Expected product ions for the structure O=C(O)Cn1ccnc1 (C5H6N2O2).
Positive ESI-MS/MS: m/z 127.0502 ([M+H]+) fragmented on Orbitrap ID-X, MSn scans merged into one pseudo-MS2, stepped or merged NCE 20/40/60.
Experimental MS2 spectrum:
large | 81.0446 [C4H5N2+]	127.0502 [C5H7N2O2+]
medium | 54.0338	69.0446 [C3H5N2+]	82.0524 [C4H6N2+]
small | 42.0338	109.0396 [C5H5N2O+]
